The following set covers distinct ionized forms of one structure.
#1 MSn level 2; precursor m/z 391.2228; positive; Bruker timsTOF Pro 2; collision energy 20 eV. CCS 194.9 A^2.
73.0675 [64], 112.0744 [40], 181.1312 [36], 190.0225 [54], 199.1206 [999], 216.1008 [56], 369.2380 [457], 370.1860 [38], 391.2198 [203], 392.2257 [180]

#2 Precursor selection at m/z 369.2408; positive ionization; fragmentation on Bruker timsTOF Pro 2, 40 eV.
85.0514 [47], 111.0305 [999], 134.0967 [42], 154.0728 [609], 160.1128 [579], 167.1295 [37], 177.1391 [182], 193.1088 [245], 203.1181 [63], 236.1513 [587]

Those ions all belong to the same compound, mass 368.2336 from 391.2228 as [M+Na]+; 368.2335 from 369.2408 as [M+H]+.
Question: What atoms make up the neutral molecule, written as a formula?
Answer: C20H28N6O
Question: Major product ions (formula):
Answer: from the [M+Na]+ precursor, 199.1206 C11H16N2Na+
Question: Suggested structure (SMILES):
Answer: O=C(NCCN1CCc2ccccc2C1)Nc1ncn(C2CCCCC2)n1
Question: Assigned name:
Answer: 3-(1-cyclohexyl-1H-1,2,4-triazol-3-yl)-1-[2-(1,2,3,4-tetrahydroisoquinolin-2-yl)ethyl]urea
